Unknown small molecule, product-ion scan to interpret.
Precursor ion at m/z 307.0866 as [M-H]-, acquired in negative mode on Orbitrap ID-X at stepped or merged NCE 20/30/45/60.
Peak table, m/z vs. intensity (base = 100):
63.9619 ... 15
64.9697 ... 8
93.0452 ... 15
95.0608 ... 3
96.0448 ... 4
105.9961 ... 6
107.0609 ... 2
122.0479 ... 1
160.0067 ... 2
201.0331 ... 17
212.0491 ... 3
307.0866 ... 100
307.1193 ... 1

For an [M-H]- ion, the uncharged species has mass 307.0866 + 1.0073 = 308.0939 Da.
Only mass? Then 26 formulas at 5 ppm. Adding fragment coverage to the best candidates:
C8H17ClN8OS +1.4 ppm, 66%
C13H16N4O3S -1.4 ppm, 73%
C11H10F2N8O -2.2 ppm, 59%
Peak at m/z 63.9619: consistent with O2S- from C13H16N4O3S, impossible for C8H17ClN8OS.
Fragment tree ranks C13H16N4O3S first (-1.4 ppm, RDBE 8).
Consistent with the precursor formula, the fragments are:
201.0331 C7H9N2O3S-, loss of C6H6N2
105.9961 C2H4NO2S-, loss of C11H11N3O
96.0448 C5H6NO-, loss of C8H9N3O2S
93.0452 C5H5N2-, loss of C8H10N2O3S
64.9697 HO2S-, loss of C13H14N4O
63.9619 O2S-, loss of C13H15N4O
The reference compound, Cc1noc(C)c1S(=O)(=O)NC1CN(c2ccccn2)C1, has the formula C13H16N4O3S.
